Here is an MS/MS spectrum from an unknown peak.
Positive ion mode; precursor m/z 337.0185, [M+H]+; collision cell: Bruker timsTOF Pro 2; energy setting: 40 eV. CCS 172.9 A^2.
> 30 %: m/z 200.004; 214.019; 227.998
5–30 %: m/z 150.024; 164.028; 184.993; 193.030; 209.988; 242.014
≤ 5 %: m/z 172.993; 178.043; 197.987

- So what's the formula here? C12H14Cl2N2O3S
- Structural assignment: CNS(=O)(=O)CC(=O)N1CCc2cc(Cl)cc(Cl)c2C1
